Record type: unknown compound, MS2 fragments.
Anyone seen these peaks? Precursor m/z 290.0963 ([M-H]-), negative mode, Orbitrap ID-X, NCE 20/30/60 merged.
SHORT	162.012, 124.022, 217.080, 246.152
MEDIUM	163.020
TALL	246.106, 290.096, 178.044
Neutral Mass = 291.1041
Precursor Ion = C14H16N3O2S-
Fragments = 246.106 C13H16N3S-, 178.044 C8H8N3S-, 162.012 C7H4N3S-
Formula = C14H17N3O2S
Rdbe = 8
Groups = carboxylic acid; pyrrolidine; thiophene; pyrimidine
Smiles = CCc1cc2c(N3CC(C)C(C(=O)O)C3)ncnc2s1
